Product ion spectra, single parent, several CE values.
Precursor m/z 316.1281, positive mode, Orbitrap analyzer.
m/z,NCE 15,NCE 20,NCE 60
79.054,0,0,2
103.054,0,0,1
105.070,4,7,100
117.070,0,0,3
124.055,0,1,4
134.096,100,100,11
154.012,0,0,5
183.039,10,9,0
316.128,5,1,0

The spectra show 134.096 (C9H12N+) as the strongest signal at low energy, with 105.070 (C8H9+) taking its place at high energy.
Q: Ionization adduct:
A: [M+H]+
Q: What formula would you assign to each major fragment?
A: 183.039 C8H8FN2S+; 134.096 C9H12N+; 105.070 C8H9+
Q: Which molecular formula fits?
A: C17H18FN3S
Q: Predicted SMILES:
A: c1cccc(CCN2CNC(=S)N(c3ccc(F)cc3)C2)c1
Q: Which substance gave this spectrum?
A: 1-(4-fluorophenyl)-5-(2-phenylethyl)-1,3,5-triazinane-2-thione
